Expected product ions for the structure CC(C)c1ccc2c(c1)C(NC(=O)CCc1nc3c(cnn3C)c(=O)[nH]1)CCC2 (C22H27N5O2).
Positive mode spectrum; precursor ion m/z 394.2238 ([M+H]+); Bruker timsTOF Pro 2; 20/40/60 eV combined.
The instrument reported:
<peak mz="91.055" i="70"/> [C7H7+],
<peak mz="117.070" i="34"/> [C9H9+],
<peak mz="124.051" i="40"/>,
<peak mz="129.070" i="31"/> [C10H9+],
<peak mz="131.086" i="609"/> [C10H11+],
<peak mz="159.067" i="24"/> [C8H7N4+],
<peak mz="173.133" i="999"/> [C13H17+],
<peak mz="177.077" i="165"/> [C8H9N4O+],
<peak mz="205.072" i="664"/> [C9H9N4O2+],
<peak mz="222.099" i="92"/> [C9H12N5O2+],
<peak mz="394.224" i="25"/> [C22H28N5O2+]
CCS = 205.5
